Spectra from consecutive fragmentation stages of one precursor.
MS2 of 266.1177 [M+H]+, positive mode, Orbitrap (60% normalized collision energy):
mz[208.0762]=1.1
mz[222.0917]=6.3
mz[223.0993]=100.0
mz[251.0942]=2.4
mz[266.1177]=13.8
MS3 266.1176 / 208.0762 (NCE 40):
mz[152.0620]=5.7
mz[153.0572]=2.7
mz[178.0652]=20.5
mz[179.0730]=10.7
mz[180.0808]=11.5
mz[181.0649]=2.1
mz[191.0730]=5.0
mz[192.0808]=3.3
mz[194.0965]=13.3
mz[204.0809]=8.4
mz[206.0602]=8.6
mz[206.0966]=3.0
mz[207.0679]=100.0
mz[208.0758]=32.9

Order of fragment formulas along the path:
C17H16NO2+, minus C3H6O gives C14H10NO+
{"formula": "C17H15NO2", "class": "Quinolines and derivatives / Phenylquinolines", "smiles": "COc1ccc2c(-c3ccc(O)c(C)c3)ccnc2c1"}
